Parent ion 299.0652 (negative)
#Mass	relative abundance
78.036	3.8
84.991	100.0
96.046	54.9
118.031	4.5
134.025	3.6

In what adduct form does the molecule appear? [M-H]-. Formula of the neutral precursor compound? C13H11F3N2O3. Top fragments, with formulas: 84.991 CF3O-. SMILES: N(C(=O)c1oc(C)nc1C)c1ccc(OC(F)(F)F)cc1. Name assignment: 2,4-dimethyl-N-[4-(trifluoromethoxy)phenyl]-1,3-oxazole-5-carboxamide. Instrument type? Bruker timsTOF Pro 2. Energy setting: 60 eV. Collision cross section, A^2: 165.9.
